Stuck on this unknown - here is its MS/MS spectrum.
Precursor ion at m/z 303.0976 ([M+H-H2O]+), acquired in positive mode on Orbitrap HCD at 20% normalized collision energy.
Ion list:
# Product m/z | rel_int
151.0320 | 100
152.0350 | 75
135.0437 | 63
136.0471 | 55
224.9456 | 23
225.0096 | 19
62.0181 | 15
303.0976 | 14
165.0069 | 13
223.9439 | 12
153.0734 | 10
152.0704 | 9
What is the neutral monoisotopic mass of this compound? 320.1008. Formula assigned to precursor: C15H15N2O5+. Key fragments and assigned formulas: 135.0437 C8H7O2+. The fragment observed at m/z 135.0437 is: C8H7O2+. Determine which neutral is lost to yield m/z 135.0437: C7H8N2O3. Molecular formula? C15H16N2O6. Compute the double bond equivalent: 9. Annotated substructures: ester; lactone; amide. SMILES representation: Cc1cc(NC(=O)COC(=O)C2C3CC4OC(=O)C2C4C3)no1.
